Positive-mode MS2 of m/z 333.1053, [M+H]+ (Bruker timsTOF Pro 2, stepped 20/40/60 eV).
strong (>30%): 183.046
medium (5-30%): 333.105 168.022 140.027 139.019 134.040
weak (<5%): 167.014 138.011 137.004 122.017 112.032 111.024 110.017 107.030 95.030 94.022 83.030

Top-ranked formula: C17H14F2N2O3
Inferred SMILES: COc1ccc(F)c(C(=O)NCc2cc(C#N)ccc2F)c1OC
